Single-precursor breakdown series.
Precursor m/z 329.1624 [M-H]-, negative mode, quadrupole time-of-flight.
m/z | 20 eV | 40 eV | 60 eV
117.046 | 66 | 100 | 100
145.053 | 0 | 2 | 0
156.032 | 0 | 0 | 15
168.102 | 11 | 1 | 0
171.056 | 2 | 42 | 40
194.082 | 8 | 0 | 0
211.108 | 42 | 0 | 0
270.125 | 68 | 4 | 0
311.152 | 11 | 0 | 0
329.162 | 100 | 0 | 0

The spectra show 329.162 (C17H21N4O3-) as the strongest signal at low energy, with 117.046 (C7H5N2-) taking its place at high energy.
{"fragments": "311.152 C17H19N4O2-, 270.125 C15H16N3O2-, 211.108 C10H15N2O3-, 171.056 C10H7N2O-, 168.102 C9H14NO2-, 156.032 C9H4N2O-, 117.046 C7H5N2-", "formula": "C17H22N4O3", "name": "2-[3-(carbamoylmethyl)-3-hydroxypiperidin-1-yl]-N-(2-cyanophenyl)propanamide", "smiles": "O=C(Nc1ccccc1C#N)C(C)N1CCCC(O)(CC(N)=O)C1"}
